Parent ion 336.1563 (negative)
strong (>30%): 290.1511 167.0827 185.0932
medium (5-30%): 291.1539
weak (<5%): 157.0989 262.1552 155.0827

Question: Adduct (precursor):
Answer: [M+HCOO]-
Question: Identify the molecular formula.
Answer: C15H21N3O3
Question: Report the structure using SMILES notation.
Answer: c1cc(CCNC(=O)CN2CCCCC(O)C2=O)ccn1
Question: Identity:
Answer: 2-(3-hydroxy-2-oxoazepan-1-yl)-N-[2-(pyridin-4-yl)ethyl]acetamide
Question: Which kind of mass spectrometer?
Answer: Bruker timsTOF Pro 2
Question: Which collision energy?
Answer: 20 eV
Question: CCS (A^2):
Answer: 179.8
